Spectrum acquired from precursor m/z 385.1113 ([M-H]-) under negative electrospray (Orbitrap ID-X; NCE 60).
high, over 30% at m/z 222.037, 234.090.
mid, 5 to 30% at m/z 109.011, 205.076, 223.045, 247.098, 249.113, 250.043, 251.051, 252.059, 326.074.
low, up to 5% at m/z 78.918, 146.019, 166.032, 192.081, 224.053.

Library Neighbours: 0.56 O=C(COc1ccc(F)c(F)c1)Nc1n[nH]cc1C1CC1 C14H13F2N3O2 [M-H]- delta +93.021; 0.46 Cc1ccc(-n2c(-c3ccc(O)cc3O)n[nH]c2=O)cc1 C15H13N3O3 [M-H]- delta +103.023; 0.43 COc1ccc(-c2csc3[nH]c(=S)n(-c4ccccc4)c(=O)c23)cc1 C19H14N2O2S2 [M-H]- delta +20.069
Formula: C22H18N4OS
Precursor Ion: C22H17N4OS-
Class: Organosulfur compounds > Thioethers > Aryl thioethers
Groups: amide; benzene ring; pyridine; pyrazole
Smiles: CNC(=O)c1ccccc1Sc1ccc2c(C=Cc3ccccn3)n[nH]c2c1
Name: Axitinib
